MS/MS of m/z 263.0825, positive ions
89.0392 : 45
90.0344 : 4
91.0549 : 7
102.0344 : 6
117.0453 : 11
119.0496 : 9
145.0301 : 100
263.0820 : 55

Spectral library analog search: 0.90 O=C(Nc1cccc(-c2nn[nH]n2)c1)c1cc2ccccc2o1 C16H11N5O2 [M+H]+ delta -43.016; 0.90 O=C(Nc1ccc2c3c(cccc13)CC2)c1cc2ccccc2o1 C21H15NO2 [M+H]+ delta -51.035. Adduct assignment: [M+H]+. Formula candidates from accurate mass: C16H10N2O2 (+3.8 ppm), C10H12F2N2O4 (-4.9 ppm), C6H16F2N4OS2 (+7.1 ppm); 31 CHNOPSFCl formulas within 10 ppm. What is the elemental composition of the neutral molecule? C16H10N2O2. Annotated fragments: 145.0301 C9H5O2+, 119.0496 C8H7O+, 117.0453 C7H5N2+, 91.0549 C7H7+, 89.0392 C7H5+. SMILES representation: N#Cc1cccc(NC(=O)c2cc3ccccc3o2)c1. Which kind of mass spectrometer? Bruker timsTOF Pro 2. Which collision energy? 20/40/60 eV combined.
